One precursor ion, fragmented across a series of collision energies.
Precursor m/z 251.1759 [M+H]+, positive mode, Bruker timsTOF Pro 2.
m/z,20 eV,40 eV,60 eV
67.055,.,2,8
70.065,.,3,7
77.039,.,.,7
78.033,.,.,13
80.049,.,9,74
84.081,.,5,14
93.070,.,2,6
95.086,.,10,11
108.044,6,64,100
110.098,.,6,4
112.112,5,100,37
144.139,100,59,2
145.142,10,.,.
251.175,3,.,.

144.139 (C8H18NO+) dominates at low energy and 108.044 (C6H6NO+) at high energy.
Question: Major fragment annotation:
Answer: 144.139 C8H18NO+; 112.112 C7H14N+; 108.044 C6H6NO+; 95.086 C7H11+; 84.081 C5H10N+; 80.049 C5H6N+; 78.033 C5H4N+
Question: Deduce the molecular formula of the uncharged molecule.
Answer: C14H22N2O2
Question: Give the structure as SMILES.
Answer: COCC1CCCCN(C(=O)c2[nH]ccc2C)C1
